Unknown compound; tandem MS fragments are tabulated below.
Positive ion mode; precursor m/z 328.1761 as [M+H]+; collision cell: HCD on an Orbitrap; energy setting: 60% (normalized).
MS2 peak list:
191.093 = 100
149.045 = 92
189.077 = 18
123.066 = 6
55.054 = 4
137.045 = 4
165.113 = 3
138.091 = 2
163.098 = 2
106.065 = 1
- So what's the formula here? C17H21N5O2
- Which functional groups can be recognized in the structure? methoxy; aniline nitrogen; urea; benzene ring; pyrrolidine; pyrimidine
- Proposed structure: COc1ccc(C)cc1NC(=O)Nc1cnc(N2CCCC2)nc1
